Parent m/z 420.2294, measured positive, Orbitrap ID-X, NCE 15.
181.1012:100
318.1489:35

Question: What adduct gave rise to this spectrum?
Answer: [M+H]+
Question: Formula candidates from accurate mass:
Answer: C13H32F2N7O4P (-0.1 ppm), C16H31FN7O3P (+2.7 ppm), C25H29N3O3 (+2.9 ppm), C12H31F2N9O3S (-4.2 ppm); 43 CHNOPSFCl formulas within 5 ppm
Question: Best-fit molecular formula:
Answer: C25H29N3O3
Question: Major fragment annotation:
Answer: 318.1489 C21H20NO2+, 181.1012 C14H13+
Question: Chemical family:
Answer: Biphenyls and derivatives
Question: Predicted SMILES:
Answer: COc1nc(OCc2cccc(-c3ccccc3)c2C)ccc1CNCCNC(C)=O
